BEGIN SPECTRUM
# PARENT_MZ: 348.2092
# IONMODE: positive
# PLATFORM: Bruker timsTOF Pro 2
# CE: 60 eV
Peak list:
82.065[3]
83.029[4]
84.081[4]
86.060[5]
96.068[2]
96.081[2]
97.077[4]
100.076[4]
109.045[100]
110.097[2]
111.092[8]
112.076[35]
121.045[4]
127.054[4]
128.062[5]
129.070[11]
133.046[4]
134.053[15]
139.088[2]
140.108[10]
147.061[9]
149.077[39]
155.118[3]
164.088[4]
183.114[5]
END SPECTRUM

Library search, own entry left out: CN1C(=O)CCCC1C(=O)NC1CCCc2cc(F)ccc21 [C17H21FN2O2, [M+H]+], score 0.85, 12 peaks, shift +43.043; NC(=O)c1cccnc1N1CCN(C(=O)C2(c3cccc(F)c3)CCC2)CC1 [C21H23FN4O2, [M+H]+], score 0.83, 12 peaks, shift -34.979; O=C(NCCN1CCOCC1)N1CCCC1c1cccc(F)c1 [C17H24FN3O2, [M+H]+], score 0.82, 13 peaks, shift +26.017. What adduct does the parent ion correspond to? [M+H]+. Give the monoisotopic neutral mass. 347.2009. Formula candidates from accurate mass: C16H27F2N3O3 (-0.4 ppm), C9H27F2N9OS (-2.3 ppm), C19H26FN3O2 (+2.9 ppm), C19H29N3OS (-3.5 ppm), C12H23F2N9O (+7.4 ppm); 28 CHNOPSFCl formulas within 10 ppm. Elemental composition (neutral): C19H26FN3O2. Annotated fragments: 149.077 C10H10F+, 112.076 C6H10NO+, 109.045 C7H6F+. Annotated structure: N1(C(=O)NCC2(N3CCOCC3)CC2)CCCC1c1cccc(F)c1.
